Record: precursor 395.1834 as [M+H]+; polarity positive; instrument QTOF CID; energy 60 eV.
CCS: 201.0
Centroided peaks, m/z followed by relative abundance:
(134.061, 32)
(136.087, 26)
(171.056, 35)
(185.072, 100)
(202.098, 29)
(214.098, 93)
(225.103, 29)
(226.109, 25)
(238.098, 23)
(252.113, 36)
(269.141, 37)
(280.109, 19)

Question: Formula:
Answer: C20H22N6O3
Question: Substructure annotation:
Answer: amide; methoxy; aniline nitrogen; benzene ring; pyrrolidine; pyrimidine
Question: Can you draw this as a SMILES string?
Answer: COc1ccc(-c2nccc(N3CCC(NC(C)=O)(c4nc(C)no4)C3)n2)cc1
